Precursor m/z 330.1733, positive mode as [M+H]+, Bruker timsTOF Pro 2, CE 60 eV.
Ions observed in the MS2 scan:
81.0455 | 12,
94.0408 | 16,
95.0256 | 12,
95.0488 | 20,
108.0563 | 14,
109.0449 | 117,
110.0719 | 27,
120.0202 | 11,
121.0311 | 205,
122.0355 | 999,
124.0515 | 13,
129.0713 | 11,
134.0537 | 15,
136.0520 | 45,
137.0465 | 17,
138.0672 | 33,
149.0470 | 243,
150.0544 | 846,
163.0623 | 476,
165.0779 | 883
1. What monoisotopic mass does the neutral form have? 329.1652
2. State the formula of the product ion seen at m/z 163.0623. C7H7N4O+
3. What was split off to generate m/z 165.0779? C10H12FN
4. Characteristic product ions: 109.0449 = fluorobenzyl
5. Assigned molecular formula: C17H20FN5O
6. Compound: N-[2-(dimethylamino)pyrimidin-5-yl]-2-(3-fluorophenyl)pyrrolidine-1-carboxamide
7. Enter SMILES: N(C(=O)N1CCCC1c1cccc(F)c1)c1cnc(N(C)C)nc1
